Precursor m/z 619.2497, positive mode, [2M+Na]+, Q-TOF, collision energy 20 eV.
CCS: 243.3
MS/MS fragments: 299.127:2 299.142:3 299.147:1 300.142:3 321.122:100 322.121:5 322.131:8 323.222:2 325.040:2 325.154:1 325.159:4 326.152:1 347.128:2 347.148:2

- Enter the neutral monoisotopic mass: 298.1317
- Formula: C17H18N2O3
